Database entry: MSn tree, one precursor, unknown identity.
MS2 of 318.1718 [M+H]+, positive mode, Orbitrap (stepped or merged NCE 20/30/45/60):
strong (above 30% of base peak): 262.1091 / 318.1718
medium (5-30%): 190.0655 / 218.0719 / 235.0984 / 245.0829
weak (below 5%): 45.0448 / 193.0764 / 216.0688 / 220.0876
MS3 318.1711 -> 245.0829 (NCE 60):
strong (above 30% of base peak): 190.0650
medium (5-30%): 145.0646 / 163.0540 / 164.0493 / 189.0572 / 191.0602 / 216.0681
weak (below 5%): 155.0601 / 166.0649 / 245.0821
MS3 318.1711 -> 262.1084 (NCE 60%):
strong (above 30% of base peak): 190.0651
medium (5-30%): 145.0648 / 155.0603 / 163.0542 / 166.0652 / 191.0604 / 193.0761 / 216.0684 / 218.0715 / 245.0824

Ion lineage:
C19H20N5+ -(C4H11N)-> C15H9N4+
C19H20N5+ -(C4H8)-> C15H12N5+
Question: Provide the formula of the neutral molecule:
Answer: C19H19N5
Question: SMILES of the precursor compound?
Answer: CC(C)(C)n1nc(-c2cccc3ccccc23)c2c(N)ncnc21
